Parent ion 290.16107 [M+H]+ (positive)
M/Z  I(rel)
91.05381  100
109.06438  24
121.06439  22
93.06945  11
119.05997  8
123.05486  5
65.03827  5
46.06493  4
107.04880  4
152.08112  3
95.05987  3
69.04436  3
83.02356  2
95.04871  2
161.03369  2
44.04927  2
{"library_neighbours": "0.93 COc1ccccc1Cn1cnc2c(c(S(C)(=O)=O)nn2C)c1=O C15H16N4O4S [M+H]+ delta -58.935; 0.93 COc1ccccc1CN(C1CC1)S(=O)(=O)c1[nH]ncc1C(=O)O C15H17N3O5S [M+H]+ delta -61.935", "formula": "C14H19N5O2", "rdbe": "8", "smiles": "COc1ccccc1Cn1cc(CNC(=O)N(C)C)nn1", "instrument": "Orbitrap ID-X", "collision_energy": "NCE 60%"}
